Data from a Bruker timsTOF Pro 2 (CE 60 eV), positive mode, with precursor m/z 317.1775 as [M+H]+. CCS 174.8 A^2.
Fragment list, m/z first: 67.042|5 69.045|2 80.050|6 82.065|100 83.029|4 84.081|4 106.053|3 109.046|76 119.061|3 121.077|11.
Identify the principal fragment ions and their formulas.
109.046 C7H6F+; 84.081 C5H10N+; 82.065 C5H8N+; 80.050 C5H6N+; 67.042 C4H5N+
State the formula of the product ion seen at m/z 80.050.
C5H6N+
Identify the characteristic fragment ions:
109.046 = fluorobenzyl
Formula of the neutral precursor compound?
C17H21FN4O
Number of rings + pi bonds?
9
Which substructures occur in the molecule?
amide; tertiary amine; benzene ring; pyrrolidine; imidazole; aryl fluoride
Putative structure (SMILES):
n1cc[nH]c1C1CCCN1CC(=O)N(C)Cc1ccccc1F
